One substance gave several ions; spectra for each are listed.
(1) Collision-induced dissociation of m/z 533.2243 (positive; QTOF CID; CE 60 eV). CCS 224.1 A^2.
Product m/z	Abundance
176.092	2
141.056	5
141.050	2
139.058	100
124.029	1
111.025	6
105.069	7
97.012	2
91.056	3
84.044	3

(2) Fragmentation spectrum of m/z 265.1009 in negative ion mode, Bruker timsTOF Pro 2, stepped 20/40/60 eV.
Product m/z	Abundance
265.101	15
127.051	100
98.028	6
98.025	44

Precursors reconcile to 266.1085 from 533.2243 as [2M+H]+; 266.1082 from 265.1009 as [M-H]-.
1. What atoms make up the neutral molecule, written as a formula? C13H18N2O2S
2. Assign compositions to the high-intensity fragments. from the [M-H]- precursor, 127.051 C5H7N2O2-, 98.025 C4H4NO2-
3. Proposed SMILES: CC(NC(=O)C1CNC(=O)C1)c1cc(C)sc1C
